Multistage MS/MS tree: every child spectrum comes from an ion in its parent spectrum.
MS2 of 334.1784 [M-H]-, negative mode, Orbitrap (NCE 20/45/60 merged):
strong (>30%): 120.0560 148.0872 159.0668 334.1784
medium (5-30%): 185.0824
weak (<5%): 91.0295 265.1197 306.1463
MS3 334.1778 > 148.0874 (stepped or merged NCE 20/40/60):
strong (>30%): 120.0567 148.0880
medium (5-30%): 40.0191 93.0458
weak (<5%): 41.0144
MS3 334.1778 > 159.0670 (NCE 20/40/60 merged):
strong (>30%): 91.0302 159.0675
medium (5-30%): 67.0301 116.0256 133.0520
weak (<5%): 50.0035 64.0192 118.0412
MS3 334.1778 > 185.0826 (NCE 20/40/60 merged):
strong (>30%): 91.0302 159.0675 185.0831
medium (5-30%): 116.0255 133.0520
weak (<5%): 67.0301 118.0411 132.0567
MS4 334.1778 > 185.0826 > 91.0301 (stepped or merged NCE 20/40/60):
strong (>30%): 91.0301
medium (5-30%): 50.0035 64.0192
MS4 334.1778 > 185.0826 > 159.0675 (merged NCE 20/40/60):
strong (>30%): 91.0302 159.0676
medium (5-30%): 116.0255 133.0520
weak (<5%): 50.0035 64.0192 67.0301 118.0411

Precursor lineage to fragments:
C18H20N7- -(C10H10N4)-> C8H10N3-
C18H20N7- -(C10H13N3)-> C8H7N4-
C18H20N7- -(C8H11N3)-> C10H9N4- -(C5H6N2)-> C5H3N2-
C18H20N7- -(C8H11N3)-> C10H9N4- -(C2H2)-> C8H7N4-
Formula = C18H21N7
Smiles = c1nc(C2CCC2)cc(N2CCN(c3ncnc4cc[nH]c34)CC2)n1
